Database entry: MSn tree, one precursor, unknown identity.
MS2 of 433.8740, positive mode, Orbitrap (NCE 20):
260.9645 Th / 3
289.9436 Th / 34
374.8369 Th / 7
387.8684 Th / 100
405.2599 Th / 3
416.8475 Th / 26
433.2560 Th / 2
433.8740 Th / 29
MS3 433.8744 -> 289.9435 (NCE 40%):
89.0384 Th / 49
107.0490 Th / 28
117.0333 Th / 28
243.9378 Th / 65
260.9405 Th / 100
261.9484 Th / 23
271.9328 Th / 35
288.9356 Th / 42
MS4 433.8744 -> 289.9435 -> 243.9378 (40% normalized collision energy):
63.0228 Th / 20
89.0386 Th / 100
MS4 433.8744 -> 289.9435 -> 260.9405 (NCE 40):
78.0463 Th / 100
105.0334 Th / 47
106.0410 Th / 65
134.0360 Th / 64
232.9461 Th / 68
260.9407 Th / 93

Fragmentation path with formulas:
C9H10I2NO3+ -(H3IN)-> C9H7IO3+ -(CH2O2)-> C8H5IO+
C9H10I2NO3+ -(H3IN)-> C9H7IO3+ -(CHO)-> C8H6IO2+
{"adduct": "[M+H]+", "formula": "C9H9I2NO3", "class": "Organic acids and derivatives / Carboxylic acids and derivatives", "np_class": "Amino acids and Peptides; Small peptides", "smiles": "NC(Cc1cc(I)c(O)c(I)c1)C(=O)O", "name": "3,5-Diiodo-L-tyrosine"}
